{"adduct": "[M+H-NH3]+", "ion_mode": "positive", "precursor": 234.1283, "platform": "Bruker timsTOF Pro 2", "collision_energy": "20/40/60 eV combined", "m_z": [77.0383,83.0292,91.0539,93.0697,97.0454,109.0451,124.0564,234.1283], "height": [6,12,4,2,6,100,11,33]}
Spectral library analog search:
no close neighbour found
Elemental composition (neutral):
C14H19FN2O
Formula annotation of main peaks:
124.0564 C7H7FN+; 109.0451 C7H6F+; 97.0454 C6H6F+; 91.0539 C7H7+; 77.0383 C6H5+
Resolved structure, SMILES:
NC(=O)C1CCCCC1NCc1ccccc1F
